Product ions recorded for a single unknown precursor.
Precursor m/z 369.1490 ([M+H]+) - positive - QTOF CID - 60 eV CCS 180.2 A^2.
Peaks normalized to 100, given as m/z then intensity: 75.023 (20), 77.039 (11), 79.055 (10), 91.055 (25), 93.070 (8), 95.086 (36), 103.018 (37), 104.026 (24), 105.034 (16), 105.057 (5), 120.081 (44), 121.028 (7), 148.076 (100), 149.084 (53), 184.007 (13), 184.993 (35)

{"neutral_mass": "368.1406", "precursor_ion": "C17H25N2O5S+", "fragments": "149.084 C9H11NO+, 148.076 C9H10NO+, 120.081 C8H10N+", "diagnostic_ions": "105.034 = benzoyl, 77.039 = phenyl", "formula": "C17H24N2O5S", "rdbe": "7", "groups": "carboxylic acid; amide; sulfonamide; benzene ring", "smiles": "O=C(O)C1CCC(CNS(=O)(=O)c2cccc(C(=O)N(C)C)c2)CC1"}
